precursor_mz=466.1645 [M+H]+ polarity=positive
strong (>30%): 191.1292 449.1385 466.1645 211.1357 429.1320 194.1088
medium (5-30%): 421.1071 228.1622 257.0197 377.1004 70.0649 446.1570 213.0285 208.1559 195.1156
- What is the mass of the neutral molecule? 465.1559
- Which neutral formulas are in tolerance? C20H29ClFNO8 (+1.4 ppm), C20H22F3N7OS (+2.9 ppm), C17H32ClF3N3O2PS (-4.6 ppm), C13H26ClF2N7O7 (+4.7 ppm); 125 CHNOPSFCl formulas within 5 ppm
- What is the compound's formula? C20H22F3N7OS
- What's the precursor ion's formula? C20H23F3N7OS+
- Top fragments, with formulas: 449.1385 C20H20F3N6OS+, 429.1320 C20H19F2N6OS+, 211.1357 C10H16FN4+, 194.1088 C10H13FN3+, 191.1292 C10H15N4+
- What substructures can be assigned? amide, primary amine, benzene ring, pyrazole, thiazole, aryl fluoride
- Molecular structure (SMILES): Cn1ncc(NC(=O)c2nc(-c3c(F)cccc3F)sc2N)c1N1CCC(N)C(F)CC1
- Instrument: Orbitrap ID-X
- Energy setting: NCE 20
